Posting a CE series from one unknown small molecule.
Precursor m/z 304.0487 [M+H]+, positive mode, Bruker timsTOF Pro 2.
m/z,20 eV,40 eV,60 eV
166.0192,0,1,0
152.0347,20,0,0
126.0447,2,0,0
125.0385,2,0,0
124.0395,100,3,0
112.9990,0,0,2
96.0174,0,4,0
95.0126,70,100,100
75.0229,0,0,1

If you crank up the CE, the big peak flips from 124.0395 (C6H6NO2+) to 95.0126 (C5H3O2+).
Q: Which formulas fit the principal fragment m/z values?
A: 124.0395 C6H6NO2+; 95.0126 C5H3O2+
Q: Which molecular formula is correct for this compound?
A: C14H10ClN3O3
Q: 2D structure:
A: O=C(NCc1nc(-c2ccc(Cl)cc2)no1)c1ccco1
